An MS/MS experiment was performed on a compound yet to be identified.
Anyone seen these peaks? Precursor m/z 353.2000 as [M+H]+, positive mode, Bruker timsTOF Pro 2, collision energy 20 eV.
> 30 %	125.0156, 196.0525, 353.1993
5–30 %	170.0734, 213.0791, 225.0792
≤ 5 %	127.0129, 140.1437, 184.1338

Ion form [M+H]+; neutral M computed as 353.2000 - 1.0073 = 352.1927.
Formula: C19H29ClN2O2, +2.7 ppm, RDBE 6 (one of 40 candidates at 10 ppm).
Reading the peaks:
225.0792 C11H14ClN2O+, loss of C8H16O
213.0791 C10H14ClN2O+, loss of C9H16O
196.0525 C10H11ClNO+, loss of C9H19NO
170.0734 C9H13ClN+, loss of C10H17NO2
125.0156 C7H6Cl+, loss of C12H24N2O2; chlorobenzyl
We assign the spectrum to 3-{[(2S,3R)-2-tert-butyloxolan-3-yl]methyl}-1-[(2-chlorophenyl)methyl]-1-ethylurea, formula C19H29ClN2O2, SMILES CCN(Cc1ccccc1Cl)C(=O)NCC1CCOC1C(C)(C)C.
